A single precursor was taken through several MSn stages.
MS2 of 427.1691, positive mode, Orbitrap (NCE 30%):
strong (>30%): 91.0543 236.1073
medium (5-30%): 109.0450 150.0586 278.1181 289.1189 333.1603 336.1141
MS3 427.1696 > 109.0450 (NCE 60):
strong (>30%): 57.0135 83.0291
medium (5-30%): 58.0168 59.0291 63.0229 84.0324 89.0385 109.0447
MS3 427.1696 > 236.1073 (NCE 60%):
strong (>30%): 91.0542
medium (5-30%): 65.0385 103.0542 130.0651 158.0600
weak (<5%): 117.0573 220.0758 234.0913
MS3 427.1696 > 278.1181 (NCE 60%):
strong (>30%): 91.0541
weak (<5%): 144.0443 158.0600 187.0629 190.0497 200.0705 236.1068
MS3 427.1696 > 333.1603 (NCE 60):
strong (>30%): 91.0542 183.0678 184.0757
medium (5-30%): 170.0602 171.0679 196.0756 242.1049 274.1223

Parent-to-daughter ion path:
C23H27N2O4S+ -(C7H13NO3S)-> C16H14NO+
C23H27N2O4S+ -(C5H11NO2S)-> C18H16NO2+
C23H27N2O4S+ -(C2H6O2S)-> C21H21N2O2+
Q: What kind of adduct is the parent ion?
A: [M+H]+
Q: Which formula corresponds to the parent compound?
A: C23H26N2O4S
Q: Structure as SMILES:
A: CSCCC(NC(=O)CCn1ccc2ccc(OCc3ccccc3)cc21)C(=O)O
